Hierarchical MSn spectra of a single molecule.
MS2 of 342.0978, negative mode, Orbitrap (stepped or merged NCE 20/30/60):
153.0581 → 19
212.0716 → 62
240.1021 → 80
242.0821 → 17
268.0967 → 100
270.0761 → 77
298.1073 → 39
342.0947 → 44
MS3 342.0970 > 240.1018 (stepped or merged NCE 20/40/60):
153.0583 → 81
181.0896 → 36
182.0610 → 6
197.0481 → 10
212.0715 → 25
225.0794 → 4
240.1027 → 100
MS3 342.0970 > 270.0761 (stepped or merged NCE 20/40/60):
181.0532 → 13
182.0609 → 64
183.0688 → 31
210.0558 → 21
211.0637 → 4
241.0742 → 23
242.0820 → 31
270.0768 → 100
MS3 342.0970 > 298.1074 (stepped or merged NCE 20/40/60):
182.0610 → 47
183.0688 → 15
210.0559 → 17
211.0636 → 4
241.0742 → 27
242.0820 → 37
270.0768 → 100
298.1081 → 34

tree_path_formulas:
C18H16NO6- -(C3H2O4)-> C15H14NO2-
C18H16NO6- -(C3H4O2)-> C15H12NO4-
C18H16NO6- -(CO2)-> C17H16NO4-
{"adduct": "[M-H]-", "formula": "C18H17NO6", "smiles": "COC(=O)c1cc(-c2cc3c(cc2C(=O)O)OCO3)n2c1CCCC2"}
